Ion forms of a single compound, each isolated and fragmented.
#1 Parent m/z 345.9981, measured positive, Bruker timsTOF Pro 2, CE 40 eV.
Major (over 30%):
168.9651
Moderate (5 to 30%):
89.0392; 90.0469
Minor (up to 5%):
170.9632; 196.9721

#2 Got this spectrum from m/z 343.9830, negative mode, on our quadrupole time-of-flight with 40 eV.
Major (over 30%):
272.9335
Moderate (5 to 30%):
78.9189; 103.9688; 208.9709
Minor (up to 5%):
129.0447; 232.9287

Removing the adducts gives 344.9908 from 345.9981 as [M+H]+, 344.9903 from 343.9830 as [M-H]-.
Formula	C10H12BrN5O2S
Fragments	from the [M-H]- precursor, 232.9287 C7H6BrO2S-, 78.9189 Br-
Smiles	O=S(=O)(NCc1nnn(C)n1)c1cccc(Br)c1C
